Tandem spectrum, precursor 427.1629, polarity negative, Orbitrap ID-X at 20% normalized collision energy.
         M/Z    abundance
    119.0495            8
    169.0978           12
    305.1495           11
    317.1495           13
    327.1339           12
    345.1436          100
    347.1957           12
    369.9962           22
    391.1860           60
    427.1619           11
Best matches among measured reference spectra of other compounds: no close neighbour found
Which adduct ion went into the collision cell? [M+Cl]-
Which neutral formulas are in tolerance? C16H32F3O5P (-1.1 ppm), C20H28N2O6 (-3.2 ppm), C13H28N8O4S (-4.9 ppm); 46 CHNOPSFCl formulas within 5 ppm
Predicted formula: C20H28N2O6
Peak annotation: 391.1860 C20H27N2O6-; 347.1957 C19H27N2O4-; 345.1436 C18H21N2O5-; 327.1339 C18H19N2O4-; 169.0978 C8H13N2O2-
NEUTRAL_LOSSES: ClH (hydrogen chloride) to 391.1860
DBE: 8
Putative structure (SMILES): CCOC(=O)C1OC1C(=O)NC(CC(C)C)C(=O)NCCc1ccc(O)cc1
Substance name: JPM-OEt
